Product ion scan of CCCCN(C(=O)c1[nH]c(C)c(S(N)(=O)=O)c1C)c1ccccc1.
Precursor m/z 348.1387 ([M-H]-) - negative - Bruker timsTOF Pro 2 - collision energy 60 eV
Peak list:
173.040=29
172.031=97 = C6H8N2O2S-
170.098=614
168.083=40
148.113=444 = C10H14N-
146.097=651 = C10H12N-
122.062=26 = C7H8NO-
119.061=47
117.047=36
106.067=22 = C7H8N-
94.066=75 = C6H8N-
93.034=738
92.050=586 = C6H6N-
79.981=684 = H2NO2S-
78.973=388 = HNO2S-
77.966=1000 = NO2S-
CCS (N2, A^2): 186.1
